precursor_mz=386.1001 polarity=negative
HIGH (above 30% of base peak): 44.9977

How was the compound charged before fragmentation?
[M+HCOO]-
Give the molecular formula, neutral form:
C12H18F3N3O3S
Proposed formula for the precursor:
C13H19F3N3O5S-
Contained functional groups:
alcohol; sulfonamide; pyrazole; trifluoromethyl
Deduced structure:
Cc1c(S(=O)(=O)N2CCCC(O)(C(F)(F)F)CC2)cnn1C
Instrument:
Orbitrap ID-X
Which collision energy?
NCE 20
